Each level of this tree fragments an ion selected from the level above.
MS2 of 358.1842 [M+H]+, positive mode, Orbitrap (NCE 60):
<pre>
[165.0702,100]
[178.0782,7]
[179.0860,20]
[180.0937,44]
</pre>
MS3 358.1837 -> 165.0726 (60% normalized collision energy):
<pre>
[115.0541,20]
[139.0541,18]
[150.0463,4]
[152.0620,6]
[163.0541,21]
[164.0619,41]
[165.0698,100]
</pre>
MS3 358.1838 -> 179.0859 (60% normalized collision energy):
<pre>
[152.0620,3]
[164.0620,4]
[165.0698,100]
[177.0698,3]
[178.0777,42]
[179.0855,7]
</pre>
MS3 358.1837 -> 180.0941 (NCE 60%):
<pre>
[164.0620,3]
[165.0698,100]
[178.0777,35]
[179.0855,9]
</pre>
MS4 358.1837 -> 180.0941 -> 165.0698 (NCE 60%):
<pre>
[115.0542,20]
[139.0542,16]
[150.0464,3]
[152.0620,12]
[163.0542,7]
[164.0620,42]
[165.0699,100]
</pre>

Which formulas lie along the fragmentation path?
C21H28NO2S+ -(C7H17NO2S)-> C14H11+
C21H28NO2S+ -(C7H16NO2S)-> C14H12+ -(CH3)-> C13H9+
1. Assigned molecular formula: C21H27NO2S
2. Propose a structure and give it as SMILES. Cc1ccc(C(NC2CCCCC2)c2cccc(S(C)(=O)=O)c2)cc1
3. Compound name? N-[(3-methanesulfonylphenyl)(4-methylphenyl)methyl]cyclohexanamine
